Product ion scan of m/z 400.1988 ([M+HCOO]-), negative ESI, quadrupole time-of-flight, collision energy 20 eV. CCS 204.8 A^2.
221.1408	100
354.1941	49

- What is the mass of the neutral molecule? 355.2008
- Best-fit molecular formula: C19H25N5O2
- Main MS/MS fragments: 354.1941 C19H24N5O2-; 221.1408 C11H17N4O-
- Which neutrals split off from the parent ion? CH2O2 (formic acid from the adduct) to 354.1941
- Does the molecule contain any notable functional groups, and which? urea; benzene ring; piperidine; pyrimidine
- Structure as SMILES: CCOc1cc(NC2CCN(C(=O)NCc3ccccc3)CC2)ncn1
- Name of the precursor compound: N-benzyl-4-[(6-ethoxypyrimidin-4-yl)amino]piperidine-1-carboxamide
